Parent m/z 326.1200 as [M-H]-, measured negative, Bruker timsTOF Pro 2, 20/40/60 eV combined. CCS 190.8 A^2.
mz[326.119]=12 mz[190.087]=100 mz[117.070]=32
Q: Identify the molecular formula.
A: C19H18FNO3
Q: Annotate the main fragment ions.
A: 190.087 C11H12NO2-; 117.070 C9H9-
Q: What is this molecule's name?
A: rac-(3R,4R)-1-[2-(4-fluorophenyl)acetyl]-4-phenylpyrrolidine-3-carboxylic acid
Q: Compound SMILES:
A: O=C(O)C1CN(C(=O)Cc2ccc(F)cc2)CC1c1ccccc1
